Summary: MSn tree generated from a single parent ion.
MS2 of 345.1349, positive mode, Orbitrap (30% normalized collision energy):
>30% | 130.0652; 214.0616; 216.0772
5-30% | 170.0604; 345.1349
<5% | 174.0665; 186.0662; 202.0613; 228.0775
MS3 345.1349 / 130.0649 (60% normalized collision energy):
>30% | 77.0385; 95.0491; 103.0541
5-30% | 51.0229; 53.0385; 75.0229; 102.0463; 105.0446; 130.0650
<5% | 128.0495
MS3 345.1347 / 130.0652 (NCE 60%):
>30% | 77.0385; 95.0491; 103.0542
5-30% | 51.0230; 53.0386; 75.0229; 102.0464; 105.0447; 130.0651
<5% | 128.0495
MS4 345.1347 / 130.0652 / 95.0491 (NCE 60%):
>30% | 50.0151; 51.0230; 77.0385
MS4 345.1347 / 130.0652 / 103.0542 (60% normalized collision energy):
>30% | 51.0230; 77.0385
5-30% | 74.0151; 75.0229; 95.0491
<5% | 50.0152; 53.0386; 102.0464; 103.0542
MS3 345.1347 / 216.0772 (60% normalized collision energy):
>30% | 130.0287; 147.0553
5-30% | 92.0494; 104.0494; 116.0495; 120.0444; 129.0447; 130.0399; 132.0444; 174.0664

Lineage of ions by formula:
C20H17N4O2+, minus C11H9N3O2 gives C9H8N+, minus CHN gives C8H7+
C20H17N4O2+, minus C9H7N gives C11H10N3O2+
Which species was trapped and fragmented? [M+H]+
Which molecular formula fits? C20H16N4O2
How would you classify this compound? Organoheterocyclic compounds > Diazanaphthalenes > Benzodiazines
Compound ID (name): Glyantrypine
Identify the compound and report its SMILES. O=C1NCc2nc3ccccc3c(=O)n2C1Cc1c[nH]c2ccccc12
Organism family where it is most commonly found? Trichocomaceae
